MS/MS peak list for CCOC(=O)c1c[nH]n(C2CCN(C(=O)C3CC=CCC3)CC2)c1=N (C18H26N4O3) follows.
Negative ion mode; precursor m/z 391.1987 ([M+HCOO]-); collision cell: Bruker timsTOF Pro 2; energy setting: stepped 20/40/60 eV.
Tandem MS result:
S above 30% of base peak: 345.193 [C18H25N4O3-]	154.062 [C6H8N3O2-]
M 5-30%: 108.020 [C4H2N3O-]	220.108 [C11H14N3O2-]
